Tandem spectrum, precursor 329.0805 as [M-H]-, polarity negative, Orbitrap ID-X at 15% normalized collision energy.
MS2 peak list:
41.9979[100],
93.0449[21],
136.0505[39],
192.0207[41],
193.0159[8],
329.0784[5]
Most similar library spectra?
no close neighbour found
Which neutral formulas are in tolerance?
C16H15ClN4O2 (-1.7 ppm), C10H15F4N4O2P (+2.7 ppm), C9H15ClN10S (-3.8 ppm), C11H18ClF3N4S (-4.6 ppm); 43 CHNOPSFCl formulas within 5 ppm
What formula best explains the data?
C16H15ClN4O2
Which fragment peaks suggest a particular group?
41.9979 = cyanate
SMILES:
O=C(Nc1cccnc1)NC1CC(=O)N(c2ccc(Cl)cc2)C1
